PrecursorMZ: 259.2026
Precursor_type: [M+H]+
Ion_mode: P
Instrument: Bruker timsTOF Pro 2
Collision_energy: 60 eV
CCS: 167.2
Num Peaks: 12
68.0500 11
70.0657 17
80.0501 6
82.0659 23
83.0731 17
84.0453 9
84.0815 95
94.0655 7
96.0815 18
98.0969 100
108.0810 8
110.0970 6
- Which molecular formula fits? C13H26N2O3
- What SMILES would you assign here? COCC1CN(CC(=O)NC(C)C)CC(C)(C)O1
